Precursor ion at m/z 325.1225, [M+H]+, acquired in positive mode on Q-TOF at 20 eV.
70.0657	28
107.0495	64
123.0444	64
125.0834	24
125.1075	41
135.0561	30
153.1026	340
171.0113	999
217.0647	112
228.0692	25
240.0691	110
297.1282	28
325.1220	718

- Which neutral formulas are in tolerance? C15H20N2O4S (+2.6 ppm), C14H25ClO4S (-3.0 ppm), C11H13F5N6 (+9.4 ppm); 60 CHNOPSFCl formulas within 10 ppm
- Formula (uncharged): C15H20N2O4S
- Which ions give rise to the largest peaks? 240.0691 C11H14NO3S+; 217.0647 C8H13N2O3S+; 171.0113 C7H7O3S+; 153.1026 C8H13N2O+; 135.0561 C7H7N2O+; 125.1075 C7H13N2+; 107.0495 C7H7O+
- Canonical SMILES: C=CCN1CCC(N(C)S(=O)(=O)c2ccc(OC)cc2)C1=O
